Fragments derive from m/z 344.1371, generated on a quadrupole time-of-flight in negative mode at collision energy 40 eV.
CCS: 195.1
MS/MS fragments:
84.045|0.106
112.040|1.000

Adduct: [M+HCOO]-
Neutral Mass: 299.1382
Formula: C15H17N5O2
Rdbe: 10
Groups: amide, lactam, nitrile, pyridine
Smiles: CNC(=O)C1CC(=O)N(C2CN(c3cccc(C#N)n3)C2)C1
